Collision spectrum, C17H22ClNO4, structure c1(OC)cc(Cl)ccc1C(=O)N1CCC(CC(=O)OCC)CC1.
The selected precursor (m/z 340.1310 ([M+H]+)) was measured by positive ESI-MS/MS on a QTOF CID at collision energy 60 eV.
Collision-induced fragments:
75.0236 5 C6H3+
77.0389 10 C6H5+
97.9922 4 C5H3Cl+
111.0001 56 C6H4Cl+
113.0156 6 C6H6Cl+
125.9873 74 C6H3ClO+
141.0110 2 C7H6ClO+
153.9824 17 C7H3ClO2+
169.0059 100 C8H6ClO2+
Ion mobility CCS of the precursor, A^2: 184.0
